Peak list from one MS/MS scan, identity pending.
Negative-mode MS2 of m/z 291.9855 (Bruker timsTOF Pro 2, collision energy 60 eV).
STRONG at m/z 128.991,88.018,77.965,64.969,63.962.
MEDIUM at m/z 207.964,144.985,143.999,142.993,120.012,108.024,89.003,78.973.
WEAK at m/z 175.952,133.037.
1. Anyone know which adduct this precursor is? [M-H]-
2. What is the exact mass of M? 292.9925
3. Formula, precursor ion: C10H8ClFNO4S-
4. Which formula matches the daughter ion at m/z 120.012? C3H6NO2S-
5. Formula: C10H9ClFNO4S
6. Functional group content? lactone, sulfonamide, benzene ring, aryl fluoride, aryl chloride
7. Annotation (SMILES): O=C1CC(NS(=O)(=O)c2cc(F)cc(Cl)c2)CO1
